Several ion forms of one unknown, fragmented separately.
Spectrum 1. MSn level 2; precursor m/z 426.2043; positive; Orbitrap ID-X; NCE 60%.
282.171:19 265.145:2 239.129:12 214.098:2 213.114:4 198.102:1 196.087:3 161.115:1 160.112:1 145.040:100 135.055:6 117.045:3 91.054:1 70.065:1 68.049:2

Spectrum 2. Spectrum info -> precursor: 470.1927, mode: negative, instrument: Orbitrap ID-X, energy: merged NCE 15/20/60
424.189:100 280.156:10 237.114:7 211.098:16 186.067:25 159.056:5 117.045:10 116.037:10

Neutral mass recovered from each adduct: 425.1970 from 426.2043 as [M+H]+, 425.1945 from 470.1927 as [M+HCOO]-.
{"formula": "C24H23N7O", "fragments": "from the [M+HCOO]- precursor, 424.189 C24H22N7O-, 280.156 C16H18N5-, 211.098 C12H11N4-, 186.067 C10H8N3O-, 116.037 C7H4N2-", "smiles": "O=C(c1ccc2nc[nH]c2c1)N1CCN(c2nc(-c3ccccn3)nc3c2CCC3)CC1"}
